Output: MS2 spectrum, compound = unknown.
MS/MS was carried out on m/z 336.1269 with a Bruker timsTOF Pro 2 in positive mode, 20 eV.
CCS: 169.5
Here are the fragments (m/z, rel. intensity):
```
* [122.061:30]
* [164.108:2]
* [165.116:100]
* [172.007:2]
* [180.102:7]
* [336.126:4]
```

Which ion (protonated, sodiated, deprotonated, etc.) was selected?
[M+H]+
Molecular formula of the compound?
C17H21NO4S
Structure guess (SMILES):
COc1ccccc1S(=O)(=O)N(CC(C)C)c1cccc(O)c1
